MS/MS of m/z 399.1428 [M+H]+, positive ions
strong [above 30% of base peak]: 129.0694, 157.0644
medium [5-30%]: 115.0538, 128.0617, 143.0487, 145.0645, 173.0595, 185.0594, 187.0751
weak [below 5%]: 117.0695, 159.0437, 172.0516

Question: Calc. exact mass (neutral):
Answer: 398.1366
Question: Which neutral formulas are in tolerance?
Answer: C13H27ClF3N2O4P (+1.6 ppm), C10H23ClN10O3S (-2.2 ppm), C22H22O7 (-2.6 ppm), C15H27O10P (+3.4 ppm); 79 CHNOPSFCl formulas within 5 ppm
Question: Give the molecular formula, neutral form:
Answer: C22H22O7
Question: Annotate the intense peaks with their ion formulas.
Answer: 187.0751 C12H11O2+; 185.0594 C12H9O2+; 173.0595 C11H9O2+; 157.0644 C11H9O+; 143.0487 C10H7O+; 129.0694 C10H9+; 128.0617 C10H8+; 115.0538 C9H7+
Question: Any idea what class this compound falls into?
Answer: Lignans, neolignans and related compounds > Lignan lactones
Question: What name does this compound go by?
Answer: Deoxypodophyllotoxin
Question: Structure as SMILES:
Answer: O1COc2cc3c(cc21)C(c1cc(OC)c(OC)c(OC)c1)C1C(=O)OCC1C3
Question: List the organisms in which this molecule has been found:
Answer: Anthriscus sylvestris, Podophyllum peltatum and 26 more
Question: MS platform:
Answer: Orbitrap ID-X
Question: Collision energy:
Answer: NCE 60%
